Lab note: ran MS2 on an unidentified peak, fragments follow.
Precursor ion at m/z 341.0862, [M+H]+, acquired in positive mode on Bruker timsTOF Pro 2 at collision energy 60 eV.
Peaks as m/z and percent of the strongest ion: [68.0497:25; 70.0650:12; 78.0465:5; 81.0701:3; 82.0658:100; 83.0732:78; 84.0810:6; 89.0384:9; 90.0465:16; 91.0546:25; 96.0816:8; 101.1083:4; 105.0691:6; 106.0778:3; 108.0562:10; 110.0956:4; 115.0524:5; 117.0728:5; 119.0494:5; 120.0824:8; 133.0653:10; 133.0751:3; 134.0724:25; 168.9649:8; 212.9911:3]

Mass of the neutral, [M+H]+ basis: 341.0862 - 1.0073 = 340.0789 Da
Elemental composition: C15H21BrN2O2, +0.8 ppm, RDBE 6.
Subformula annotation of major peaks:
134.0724 C9H10O+, loss of C6H12BrN2O
133.0653 C9H9O+, loss of C6H13BrN2O
108.0562 C7H8O+, loss of C8H14BrN2O
91.0546 C7H7+, loss of C8H15BrN2O2
90.0465 C7H6+, loss of C8H16BrN2O2
83.0732 C5H9N+, loss of C10H13BrNO2
82.0658 C5H8N+, loss of C10H14BrNO2
70.0650 C4H8N+, loss of C11H14BrNO2; pyrrolinium (proline/pyrrolidine immonium)
68.0497 C4H6N+, loss of C11H16BrNO2
Fragment-to-structure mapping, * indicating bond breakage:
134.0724 *c1cc(C)ccc1OC(*)C
133.0653 *c1cc(C)ccc1OC(*)C
108.0562 *Oc1ccc(C)cc1*
91.0546 *c1ccc(C)cc1*
These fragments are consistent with 1-[3-(aminomethyl)pyrrolidin-1-yl]-2-(2-bromo-4-methylphenoxy)propan-1-one, C15H21BrN2O2 (Cc1ccc(OC(C)C(=O)N2CCC(CN)C2)c(Br)c1).
The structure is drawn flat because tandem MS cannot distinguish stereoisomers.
